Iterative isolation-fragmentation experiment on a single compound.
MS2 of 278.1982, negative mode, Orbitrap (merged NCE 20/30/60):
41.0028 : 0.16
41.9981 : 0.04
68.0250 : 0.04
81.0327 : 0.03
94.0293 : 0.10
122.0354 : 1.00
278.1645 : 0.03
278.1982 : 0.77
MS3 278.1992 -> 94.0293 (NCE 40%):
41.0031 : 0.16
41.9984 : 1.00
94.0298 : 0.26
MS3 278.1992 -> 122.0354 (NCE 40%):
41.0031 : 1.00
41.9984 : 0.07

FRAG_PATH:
C14H24N5O- -(C9H20N4)-> C5H4NO-
C14H24N5O- -(C9H20N2)-> C5H4N3O-
Adduct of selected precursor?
[M-H]-
Which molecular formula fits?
C14H25N5O
SMILES:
CC(C)CC1CN(C)CCN1C(=O)CCc1cn[nH]n1
